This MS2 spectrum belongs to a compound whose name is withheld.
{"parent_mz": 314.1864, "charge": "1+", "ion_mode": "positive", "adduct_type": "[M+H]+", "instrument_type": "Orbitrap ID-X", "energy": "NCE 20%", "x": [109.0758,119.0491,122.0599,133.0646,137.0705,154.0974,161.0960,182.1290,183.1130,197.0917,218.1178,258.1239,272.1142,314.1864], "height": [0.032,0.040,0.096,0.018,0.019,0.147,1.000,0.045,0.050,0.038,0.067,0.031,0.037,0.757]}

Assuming [M+H]+, subtracting the adduct gives 314.1864 - 1.0073 = 313.1791 Da for the neutral.
Of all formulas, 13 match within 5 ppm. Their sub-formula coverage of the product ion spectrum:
C18H23N3O2 +0.3 ppm, 94%
C10H25ClFN7O -0.6 ppm, 71%
C8H21F2N9O2 +1.6 ppm, 76%
C15H24FN3O3 -3.3 ppm, 90%
C16H28NO3P -5.0 ppm, 71%
Formula C18H23N3O2 matches the most product ion signal (+0.3 ppm, 9 rings plus double bonds).
Main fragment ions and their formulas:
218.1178 C13H16NO2+, loss of C5H8N2
182.1290 C9H16N3O+, loss of C9H8O
161.0960 C11H13O+, loss of C7H11N3O
154.0974 C7H12N3O+, loss of C11H12O
122.0599 C7H8NO+, loss of C11H16N2O
119.0491 C8H7O+, loss of C10H17N3O
109.0758 C6H9N2+, loss of C12H15NO2
The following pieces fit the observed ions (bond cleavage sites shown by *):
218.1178 *CC(=O)NC1CC(C)(C)Oc2ccccc21
182.1290 *CC(*)NC(=O)Cc1c(C)n[nH]c1C
161.0960 *C1CC(C)(C)Oc2ccccc21
154.0974 *NC(=O)Cc1c(C)n[nH]c1C
The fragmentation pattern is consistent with Cc1n[nH]c(C)c1CC(=O)NC1CC(C)(C)Oc2ccccc21, formula C18H23N3O2.
